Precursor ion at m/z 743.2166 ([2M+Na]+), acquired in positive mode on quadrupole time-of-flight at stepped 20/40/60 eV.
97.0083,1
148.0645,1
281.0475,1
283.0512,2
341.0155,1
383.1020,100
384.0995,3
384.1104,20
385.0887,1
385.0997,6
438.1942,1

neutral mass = 360.1144
formula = C18H20N2O4S
rdbe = 10
groups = nitrile, sulfonamide, benzene ring
smiles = CCOc1ccc(Oc2ccc(S(=O)(=O)NC(C)CC#N)cc2)cc1
